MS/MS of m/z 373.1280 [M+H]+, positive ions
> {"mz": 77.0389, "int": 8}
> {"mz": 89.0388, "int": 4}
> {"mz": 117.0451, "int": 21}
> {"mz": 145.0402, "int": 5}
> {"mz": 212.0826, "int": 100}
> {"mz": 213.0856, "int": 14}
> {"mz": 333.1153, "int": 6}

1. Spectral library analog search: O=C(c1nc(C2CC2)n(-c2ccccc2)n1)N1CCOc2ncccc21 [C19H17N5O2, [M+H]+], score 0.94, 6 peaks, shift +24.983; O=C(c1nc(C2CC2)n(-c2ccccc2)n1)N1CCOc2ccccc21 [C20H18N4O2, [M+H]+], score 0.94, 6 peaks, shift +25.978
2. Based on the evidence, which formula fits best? C19H15F3N4O
3. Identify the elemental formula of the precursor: C19H16F3N4O+
4. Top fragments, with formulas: 333.1153 C19H14FN4O+, 212.0826 C12H10N3O+, 77.0389 C6H5+
5. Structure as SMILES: O=C(Nc1ccccc1C(F)(F)F)c1nc(C2CC2)n(-c2ccccc2)n1
6. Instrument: Bruker timsTOF Pro 2
7. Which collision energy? 40 eV
8. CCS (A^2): 188.2
